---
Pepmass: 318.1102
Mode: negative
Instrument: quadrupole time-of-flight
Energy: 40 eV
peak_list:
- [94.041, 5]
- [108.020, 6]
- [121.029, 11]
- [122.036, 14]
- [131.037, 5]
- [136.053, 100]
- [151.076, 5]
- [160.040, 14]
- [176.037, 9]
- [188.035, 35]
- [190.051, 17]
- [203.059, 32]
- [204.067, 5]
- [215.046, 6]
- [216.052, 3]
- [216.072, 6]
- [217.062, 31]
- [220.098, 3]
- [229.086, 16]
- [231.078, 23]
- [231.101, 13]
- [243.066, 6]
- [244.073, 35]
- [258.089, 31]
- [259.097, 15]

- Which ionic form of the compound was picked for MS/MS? [M-H]-
- State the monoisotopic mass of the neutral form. 319.1168
- Possible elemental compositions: C15H17N3O5 (+2.1 ppm), C13H22FN3OS2 (-4.2 ppm), C10H18ClN7O3 (+4.7 ppm), C9H18N7O4P (+5.3 ppm), C10H23FNO7P (-6.7 ppm); 48 CHNOPSFCl formulas within 10 ppm
- What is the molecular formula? C15H17N3O5
- Structural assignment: O(C)c1cc(C(=O)Nc2cnn(CC(=O)O)c2)cc(OC)c1C
